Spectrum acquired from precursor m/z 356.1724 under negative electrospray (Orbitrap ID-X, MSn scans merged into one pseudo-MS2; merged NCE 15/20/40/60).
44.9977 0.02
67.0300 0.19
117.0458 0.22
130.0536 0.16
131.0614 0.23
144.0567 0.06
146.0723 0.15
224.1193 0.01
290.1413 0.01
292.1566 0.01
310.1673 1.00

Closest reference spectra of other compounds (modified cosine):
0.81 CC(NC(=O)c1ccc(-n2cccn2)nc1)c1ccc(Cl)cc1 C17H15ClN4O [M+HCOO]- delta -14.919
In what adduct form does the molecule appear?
[M+HCOO]-
What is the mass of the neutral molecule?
311.1746
Elemental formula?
C17H21N5O
Determine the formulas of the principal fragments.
310.1673 C17H20N5O-, 131.0614 C8H7N2-, 117.0458 C7H5N2-
Calc. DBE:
10
Functional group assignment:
alcohol; secondary amine; benzene ring; pyrazole
Deduced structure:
n1cc2cccc(CNC3CC(Cn4cccn4)CC3O)c2[nH]1
